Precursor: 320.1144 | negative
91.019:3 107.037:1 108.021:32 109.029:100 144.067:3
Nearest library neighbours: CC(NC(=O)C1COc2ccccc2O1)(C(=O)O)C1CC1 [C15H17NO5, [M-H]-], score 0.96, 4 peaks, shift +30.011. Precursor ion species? [M-H]-. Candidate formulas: C16H19NO6 (+1.4 ppm), C15H14F3N5 (+4.8 ppm), C7H18F3N7O2S (+6.8 ppm); 46 CHNOPSFCl formulas within 10 ppm. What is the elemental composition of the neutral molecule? C16H19NO6. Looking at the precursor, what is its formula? C16H18NO6-. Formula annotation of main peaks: 144.067 C6H10NO3-; 109.029 C6H5O2-; 108.021 C6H4O2-; 91.019 C6H3O-. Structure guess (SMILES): CC1Oc2ccccc2OC1C(=O)NC1(C(=O)O)CCOCC1. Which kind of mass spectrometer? Bruker timsTOF Pro 2. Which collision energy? 60 eV. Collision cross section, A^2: 177.8.
